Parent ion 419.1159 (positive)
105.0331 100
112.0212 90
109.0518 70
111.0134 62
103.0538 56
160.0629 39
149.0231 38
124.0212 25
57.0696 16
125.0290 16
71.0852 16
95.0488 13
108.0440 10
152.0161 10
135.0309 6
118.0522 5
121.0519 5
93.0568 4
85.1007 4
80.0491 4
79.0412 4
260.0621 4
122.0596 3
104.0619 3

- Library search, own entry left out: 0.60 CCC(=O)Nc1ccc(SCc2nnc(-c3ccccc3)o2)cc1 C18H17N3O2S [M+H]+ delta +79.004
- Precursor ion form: [M+H]+
- Formulas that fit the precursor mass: C17H24ClF4O3P (-0.4 ppm), C23H11FN8 (-1.1 ppm), C13H17F2N8O4P (+1.9 ppm), C15H28Cl2N2O5S (-2.3 ppm), C22H18N4O3S (-3.2 ppm); 113 CHNOPSFCl formulas within 5 ppm
- Which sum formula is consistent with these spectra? C22H18N4O3S
- Which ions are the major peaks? 112.0212 C5H6NS+; 111.0134 C5H5NS+; 105.0331 C7H5O+
- Groups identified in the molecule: amide; thioether; benzene ring; pyridine
- Proper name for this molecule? N-{4-[(5-PHENYL-1,3,4-OXADIAZOL-2-YL)METHOXY]PHENYL}-2-(PYRIDIN-4-YLSULFANYL)ACETAMIDE
- What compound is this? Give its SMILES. O=C(CSc1ccncc1)Nc1ccc(OCc2nnc(-c3ccccc3)o2)cc1
- Instrument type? Orbitrap ID-X
- CE: NCE 60
